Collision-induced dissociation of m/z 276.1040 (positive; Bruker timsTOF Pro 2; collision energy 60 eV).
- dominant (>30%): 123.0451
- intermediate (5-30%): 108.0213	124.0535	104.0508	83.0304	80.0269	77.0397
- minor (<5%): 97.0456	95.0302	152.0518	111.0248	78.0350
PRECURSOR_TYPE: [M+H]+. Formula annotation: C15H14FNO3. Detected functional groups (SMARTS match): amide; benzene ring; furan; aryl fluoride. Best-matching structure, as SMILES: CCc1ccc(C(=O)N2CCOc3cc(F)ccc32)o1. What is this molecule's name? 4-(5-ethylfuran-2-carbonyl)-7-fluoro-3,4-dihydro-2H-1,4-benzoxazine.
